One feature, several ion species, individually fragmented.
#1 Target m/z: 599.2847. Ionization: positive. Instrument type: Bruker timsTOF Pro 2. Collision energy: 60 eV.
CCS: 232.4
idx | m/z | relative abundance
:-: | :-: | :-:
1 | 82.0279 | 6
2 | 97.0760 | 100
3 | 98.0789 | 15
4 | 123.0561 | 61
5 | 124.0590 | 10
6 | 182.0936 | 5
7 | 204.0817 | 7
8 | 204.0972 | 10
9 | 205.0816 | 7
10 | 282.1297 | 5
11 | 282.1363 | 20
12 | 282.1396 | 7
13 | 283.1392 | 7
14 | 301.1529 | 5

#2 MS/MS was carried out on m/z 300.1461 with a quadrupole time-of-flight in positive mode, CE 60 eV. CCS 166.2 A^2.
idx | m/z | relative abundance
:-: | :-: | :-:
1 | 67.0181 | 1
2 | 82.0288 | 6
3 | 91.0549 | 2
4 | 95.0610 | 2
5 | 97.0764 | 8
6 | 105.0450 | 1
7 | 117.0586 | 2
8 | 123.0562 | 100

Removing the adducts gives 299.1387 from 599.2847 as [2M+H]+; 299.1388 from 300.1461 as [M+H]+.
Question: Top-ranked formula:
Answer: C15H17N5O2
Question: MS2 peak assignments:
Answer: from the [2M+H]+ precursor, 282.1363 C15H16N5O+; 123.0561 C6H7N2O+; 97.0760 C5H9N2+
Question: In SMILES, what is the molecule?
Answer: Cc1c(C(=O)Nc2cccc(N3CCNC3=O)c2)cnn1C
